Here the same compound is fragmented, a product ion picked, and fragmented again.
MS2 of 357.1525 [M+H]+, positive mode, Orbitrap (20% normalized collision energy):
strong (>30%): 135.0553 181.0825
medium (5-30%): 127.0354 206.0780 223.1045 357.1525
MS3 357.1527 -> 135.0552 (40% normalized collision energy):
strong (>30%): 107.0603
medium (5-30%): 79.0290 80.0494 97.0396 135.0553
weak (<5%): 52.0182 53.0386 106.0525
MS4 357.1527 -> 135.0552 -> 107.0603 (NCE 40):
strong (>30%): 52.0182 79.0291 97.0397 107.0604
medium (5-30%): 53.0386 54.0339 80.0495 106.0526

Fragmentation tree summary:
C19H19F2N4O+ -(C12H12F2N2)-> C7H7N2O+ -(CO)-> C6H7N2+
FORMULA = C19H18F2N4O
SMILES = Fc1ccc(C2(c3noc(CCc4cnccn4)n3)CCCC2)c(F)c1
